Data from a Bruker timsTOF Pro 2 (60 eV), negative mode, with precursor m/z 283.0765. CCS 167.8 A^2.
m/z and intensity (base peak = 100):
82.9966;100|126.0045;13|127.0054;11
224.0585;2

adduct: [M-H]-
formula: C12H16N2O4S
smiles: COC1(CNC(=O)c2cc(C(N)=O)cs2)CCOC1
